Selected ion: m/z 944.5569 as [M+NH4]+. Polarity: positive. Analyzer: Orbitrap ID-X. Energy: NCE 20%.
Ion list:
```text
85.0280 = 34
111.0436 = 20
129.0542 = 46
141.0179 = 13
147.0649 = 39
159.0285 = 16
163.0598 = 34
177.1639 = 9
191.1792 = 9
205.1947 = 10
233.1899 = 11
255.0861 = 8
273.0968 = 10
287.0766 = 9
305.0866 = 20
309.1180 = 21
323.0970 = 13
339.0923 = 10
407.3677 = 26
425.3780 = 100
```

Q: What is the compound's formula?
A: C48H78O17
Q: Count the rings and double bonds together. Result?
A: 10
Q: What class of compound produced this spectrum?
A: Terpene glycosides
Q: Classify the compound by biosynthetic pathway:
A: Terpenoids; Triterpenoids; Oleanane triterpenoids
Q: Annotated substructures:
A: carboxylic acid, alcohol, glycoside
Q: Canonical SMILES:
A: CC1OC(OC2C(OC3C(OC4CCC5(C)C(CCC6(C)C5CC=C5C7CC(C)(C)CC(O)C7(C)CCC56C)C4(C)C)OC(C(=O)O)C(O)C3O)OC(CO)C(O)C2O)C(O)C(O)C1O
Q: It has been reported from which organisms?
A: Pueraria montana, Abrus precatorius
